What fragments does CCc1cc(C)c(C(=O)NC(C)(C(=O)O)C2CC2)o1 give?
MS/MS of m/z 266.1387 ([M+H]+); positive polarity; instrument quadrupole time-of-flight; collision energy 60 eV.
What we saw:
137.0602 999
122.0369 175
94.0418 188
91.0541 23
81.0704 114
79.0548 190
77.0393 138
CCS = 159.4
